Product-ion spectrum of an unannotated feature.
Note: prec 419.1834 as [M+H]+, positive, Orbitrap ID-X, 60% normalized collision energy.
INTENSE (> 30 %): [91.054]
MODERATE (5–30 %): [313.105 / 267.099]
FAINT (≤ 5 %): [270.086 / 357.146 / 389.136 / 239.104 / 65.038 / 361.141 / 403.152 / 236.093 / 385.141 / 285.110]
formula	C22H22N6O3
smiles	COc1cc(Nc2nc(NCc3ccccc3)c3nccnc3n2)cc(OC)c1OC
